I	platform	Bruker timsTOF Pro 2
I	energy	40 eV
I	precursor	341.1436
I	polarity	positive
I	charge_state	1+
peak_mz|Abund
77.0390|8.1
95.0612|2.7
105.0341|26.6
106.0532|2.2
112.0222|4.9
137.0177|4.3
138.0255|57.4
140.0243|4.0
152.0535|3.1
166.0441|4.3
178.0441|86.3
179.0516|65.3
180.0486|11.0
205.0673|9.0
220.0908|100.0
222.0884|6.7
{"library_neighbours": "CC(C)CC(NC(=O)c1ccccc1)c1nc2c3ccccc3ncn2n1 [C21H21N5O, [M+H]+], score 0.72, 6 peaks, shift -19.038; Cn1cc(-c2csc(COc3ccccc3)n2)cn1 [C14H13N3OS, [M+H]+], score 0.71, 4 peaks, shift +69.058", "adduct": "[M+H]+", "formula": "C18H20N4OS", "fragments": "220.0908 C11H14N3S+; 178.0441 C8H8N3S+; 166.0441 C7H8N3S+; 105.0341 C7H5O+; 77.0390 C6H5+", "rdbe": "11", "groups": "amide, benzene ring, pyrazole, thiazole", "smiles": "CCCC(NC(=O)c1ccccc1)c1nc(-c2cnn(C)c2)cs1"}
